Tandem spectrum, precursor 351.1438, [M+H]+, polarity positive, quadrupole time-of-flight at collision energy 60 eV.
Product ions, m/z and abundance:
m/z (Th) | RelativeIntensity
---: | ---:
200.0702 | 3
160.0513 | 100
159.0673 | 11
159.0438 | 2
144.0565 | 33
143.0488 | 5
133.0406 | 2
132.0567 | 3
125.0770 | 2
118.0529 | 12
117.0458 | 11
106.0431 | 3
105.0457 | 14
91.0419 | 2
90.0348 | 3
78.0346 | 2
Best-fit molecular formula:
C17H17F3N4O
Canonical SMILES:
FC(F)(F)C1CCC(Cc2nc(-c3ccnc4[nH]ccc34)no2)CC1
